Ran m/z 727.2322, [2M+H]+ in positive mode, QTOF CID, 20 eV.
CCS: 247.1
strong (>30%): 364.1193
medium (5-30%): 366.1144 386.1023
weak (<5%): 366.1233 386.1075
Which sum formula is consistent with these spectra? C16H20F3NO3S.
